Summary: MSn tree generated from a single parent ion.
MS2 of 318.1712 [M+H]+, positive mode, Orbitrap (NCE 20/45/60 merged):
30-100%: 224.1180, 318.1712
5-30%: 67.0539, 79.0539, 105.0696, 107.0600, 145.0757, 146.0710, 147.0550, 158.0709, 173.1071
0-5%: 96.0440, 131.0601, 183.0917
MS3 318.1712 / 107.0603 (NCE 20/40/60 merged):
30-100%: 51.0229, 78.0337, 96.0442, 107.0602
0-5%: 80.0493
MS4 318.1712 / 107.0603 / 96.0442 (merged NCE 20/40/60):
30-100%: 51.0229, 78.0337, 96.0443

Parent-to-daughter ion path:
C19H20N5+, minus C13H13N3 gives C6H7N2+
Which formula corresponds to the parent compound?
C19H19N5
Suggested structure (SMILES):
N1(c2cnc3ccccc3n2)CCC2CN(c3ccccn3)CC21
